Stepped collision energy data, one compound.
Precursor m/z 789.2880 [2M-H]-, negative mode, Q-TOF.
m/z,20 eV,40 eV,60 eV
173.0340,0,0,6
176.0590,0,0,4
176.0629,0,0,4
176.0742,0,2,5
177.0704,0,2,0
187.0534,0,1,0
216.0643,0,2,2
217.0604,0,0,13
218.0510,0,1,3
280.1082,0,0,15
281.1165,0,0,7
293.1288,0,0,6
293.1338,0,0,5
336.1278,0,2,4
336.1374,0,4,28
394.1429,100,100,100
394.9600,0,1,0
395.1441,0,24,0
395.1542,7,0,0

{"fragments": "280.1082 C16H14N3O2-; 217.0604 C11H9N2O3-", "formula": "C21H21N3O5", "name": "N-(2-methyl-3-oxo-3,4-dihydro-2H-1,4-benzoxazin-6-yl)-2-[3-(2-oxopyrrolidin-1-yl)phenoxy]acetamide", "smiles": "CC1Oc2ccc(NC(=O)COc3cccc(N4CCCC4=O)c3)cc2NC1=O"}
